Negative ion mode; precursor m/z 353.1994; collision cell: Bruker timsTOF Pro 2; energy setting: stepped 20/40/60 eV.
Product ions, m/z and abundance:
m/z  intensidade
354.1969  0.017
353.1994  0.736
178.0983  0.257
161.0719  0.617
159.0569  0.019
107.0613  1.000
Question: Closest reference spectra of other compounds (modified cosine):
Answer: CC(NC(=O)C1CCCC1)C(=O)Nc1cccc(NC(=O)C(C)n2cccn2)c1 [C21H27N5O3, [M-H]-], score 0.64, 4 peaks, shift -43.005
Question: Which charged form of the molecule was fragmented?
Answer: [M-H]-
Question: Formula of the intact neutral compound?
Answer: C20H26N4O2
Question: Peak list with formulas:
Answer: 178.0983 C9H12N3O-; 161.0719 C9H9N2O-; 107.0613 C6H7N2-
Question: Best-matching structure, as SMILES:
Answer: C(C(=O)NCCC(=O)Nc1cccc(C)n1)(c1ccccc1)N(C)CC
